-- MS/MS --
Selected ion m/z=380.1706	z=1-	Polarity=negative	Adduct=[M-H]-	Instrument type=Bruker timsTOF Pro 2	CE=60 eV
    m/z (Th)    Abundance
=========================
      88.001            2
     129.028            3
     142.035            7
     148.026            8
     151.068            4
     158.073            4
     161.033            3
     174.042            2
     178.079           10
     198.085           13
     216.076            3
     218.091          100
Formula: C18H22F3N5O
Rdbe: 9
Smiles: Cc1cc(CNC(=O)N2CCCC(c3ncc(C(F)(F)F)[nH]3)C2)cc(C)n1
